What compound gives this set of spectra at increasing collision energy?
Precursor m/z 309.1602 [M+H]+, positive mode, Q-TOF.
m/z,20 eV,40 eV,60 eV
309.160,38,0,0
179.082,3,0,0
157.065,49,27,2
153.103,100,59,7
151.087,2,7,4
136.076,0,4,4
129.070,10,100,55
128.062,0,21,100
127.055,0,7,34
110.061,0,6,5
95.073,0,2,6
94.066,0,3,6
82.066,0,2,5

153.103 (C8H13N2O+) is most intense at low collision energy but is overtaken by 128.062 (C10H8+) at high collision energy.
Product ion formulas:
157.065 C11H9O+, 153.103 C8H13N2O+, 129.070 C10H9+, 128.062 C10H8+, 127.055 C10H7+
Neutral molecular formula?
C19H20N2O2
Annotation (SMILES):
O=C(C1C2Cc3ccccc3C21)N1CCC(c2ncco2)CC1
